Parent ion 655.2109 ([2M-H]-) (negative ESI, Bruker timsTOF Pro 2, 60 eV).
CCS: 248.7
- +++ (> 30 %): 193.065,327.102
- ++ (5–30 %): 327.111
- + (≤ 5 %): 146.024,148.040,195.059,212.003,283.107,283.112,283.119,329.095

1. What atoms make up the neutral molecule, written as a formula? C14H20N2O5S
2. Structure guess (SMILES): CC1(C)CN(S(=O)(=O)NCc2ccc(C(=O)O)cc2)CCO1
